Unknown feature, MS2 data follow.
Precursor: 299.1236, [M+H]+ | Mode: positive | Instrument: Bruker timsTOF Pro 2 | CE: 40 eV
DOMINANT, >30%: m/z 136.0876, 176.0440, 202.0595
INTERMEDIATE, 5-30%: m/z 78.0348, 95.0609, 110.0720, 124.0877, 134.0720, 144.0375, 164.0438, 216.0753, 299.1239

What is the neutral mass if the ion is [M+H]+? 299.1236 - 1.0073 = 298.1163 Da.
Considering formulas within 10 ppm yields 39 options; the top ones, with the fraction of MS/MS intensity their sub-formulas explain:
C9H14F4N6O -0.7 ppm, 67%
C9H15ClN10 -2.2 ppm, 56%
C12H13F3N6 +3.2 ppm, 97%
C9H17F3N6S -8.1 ppm, 67%
C11H15FN6O3 -8.9 ppm, 55%
C12H13F3N6 explains the most fragment signal, so it is taken as the formula (+3.2 ppm, 8 rings plus double bonds).
The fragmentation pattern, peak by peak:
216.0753 C9H9F3N3+, loss of C3H5N3
202.0595 C8H7F3N3+, loss of C4H7N3
176.0440 C6H5F3N3+, loss of C6H9N3
164.0438 C5H5F3N3+, loss of C7H9N3
136.0876 C7H10N3+, loss of C5H4F3N3
110.0720 C5H8N3+, loss of C7H6F3N3
95.0609 C5H7N2+, loss of C7H7F3N4
Q: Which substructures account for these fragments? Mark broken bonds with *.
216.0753 *CCC(C*)Nc1nccc(C(F)(F)F)n1
176.0440 *C(*)Nc1nccc(C(F)(F)F)n1
164.0438 *Nc1nccc(C(F)(F)F)n1
136.0876 *C1CCc2nnc(C)n2C1
We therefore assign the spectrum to n1c(C(F)(F)F)ccnc1NC1CCc2nnc(C)n2C1, a compound of formula C12H13F3N6.
